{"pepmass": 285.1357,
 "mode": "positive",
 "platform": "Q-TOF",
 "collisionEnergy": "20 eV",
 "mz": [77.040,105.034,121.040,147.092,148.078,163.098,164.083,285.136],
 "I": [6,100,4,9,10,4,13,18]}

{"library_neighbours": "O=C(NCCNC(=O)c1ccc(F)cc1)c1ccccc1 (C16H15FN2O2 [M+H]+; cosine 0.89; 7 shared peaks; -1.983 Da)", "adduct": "[M+H]+", "neutral_mass": "284.1273", "formula": "C15H16N4O2", "fragments": "164.083 C8H10N3O+, 148.078 C9H10NO+, 147.092 C9H11N2+, 105.034 C7H5O+, 77.040 C6H5+", "smiles": "Cc1ncncc1C(=O)NCCNC(=O)c1ccccc1"}
